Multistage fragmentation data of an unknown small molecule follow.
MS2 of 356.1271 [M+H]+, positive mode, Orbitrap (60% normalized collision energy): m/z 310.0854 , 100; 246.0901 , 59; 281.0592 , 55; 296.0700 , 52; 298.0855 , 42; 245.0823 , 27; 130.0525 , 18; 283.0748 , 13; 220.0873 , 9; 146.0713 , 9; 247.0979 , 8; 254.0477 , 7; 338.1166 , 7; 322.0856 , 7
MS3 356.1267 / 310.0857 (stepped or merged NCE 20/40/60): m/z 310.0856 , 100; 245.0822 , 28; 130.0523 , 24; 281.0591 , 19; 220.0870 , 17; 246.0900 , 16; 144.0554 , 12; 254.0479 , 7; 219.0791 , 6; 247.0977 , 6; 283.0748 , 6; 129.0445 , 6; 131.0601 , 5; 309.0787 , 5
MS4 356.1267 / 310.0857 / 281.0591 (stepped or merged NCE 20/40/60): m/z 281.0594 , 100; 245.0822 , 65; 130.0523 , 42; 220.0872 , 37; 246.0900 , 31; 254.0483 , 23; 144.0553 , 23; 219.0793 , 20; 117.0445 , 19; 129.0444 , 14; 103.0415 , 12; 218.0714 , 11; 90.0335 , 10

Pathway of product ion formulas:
C18H19ClN5O+, minus C2H6O gives C16H13ClN5+, minus CH3N gives C15H10ClN4+
Q: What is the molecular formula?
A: C18H18ClN5O
Q: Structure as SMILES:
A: OCCCNc1cc(-c2ccnc(Nc3cccc(Cl)c3)n2)ccn1
